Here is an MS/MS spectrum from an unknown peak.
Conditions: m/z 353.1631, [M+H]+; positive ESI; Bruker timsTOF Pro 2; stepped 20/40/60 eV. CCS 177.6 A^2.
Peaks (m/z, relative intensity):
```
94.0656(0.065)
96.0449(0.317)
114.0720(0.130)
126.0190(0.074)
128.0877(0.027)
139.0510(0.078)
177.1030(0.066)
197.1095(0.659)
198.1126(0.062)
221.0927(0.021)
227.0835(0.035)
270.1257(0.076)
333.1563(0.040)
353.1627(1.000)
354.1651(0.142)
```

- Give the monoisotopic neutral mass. 352.1547
- The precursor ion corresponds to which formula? C16H22FN4O4+
- Fragmentation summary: 270.1257 C12H17FN3O3+; 197.1095 C10H14FN2O+; 126.0190 C5H4NO3+; 114.0720 C6H9FN+; 96.0449 C5H6NO+
- Fragment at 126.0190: C5H4NO3+
- m/z 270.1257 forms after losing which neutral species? C4H5NO
- Which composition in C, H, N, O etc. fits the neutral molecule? C16H21FN4O4
- What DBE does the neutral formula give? 8
- What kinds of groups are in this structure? amide; methoxy; tertiary amine; pyrrolidine
- Any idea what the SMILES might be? COc1cc(C(=O)N(C)CC2CC(F)CN2Cc2cc(C)no2)on1
